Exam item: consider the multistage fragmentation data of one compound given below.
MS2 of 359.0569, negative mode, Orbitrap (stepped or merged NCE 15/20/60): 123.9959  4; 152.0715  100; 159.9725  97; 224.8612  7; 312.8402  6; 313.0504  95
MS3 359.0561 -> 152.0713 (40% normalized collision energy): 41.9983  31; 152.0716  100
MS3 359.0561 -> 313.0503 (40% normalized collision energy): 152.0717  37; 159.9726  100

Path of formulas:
C15H17Cl2N2O4- -(C7H7Cl2NO2)-> C8H10NO2-
C15H17Cl2N2O4- -(CH2O2)-> C14H15Cl2N2O2-
Which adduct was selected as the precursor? [M+HCOO]-
Write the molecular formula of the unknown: C14H16Cl2N2O2
Translate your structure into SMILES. NC(=O)C1CCCCC1C(=O)Nc1ccc(Cl)c(Cl)c1
What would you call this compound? Lu AF21934
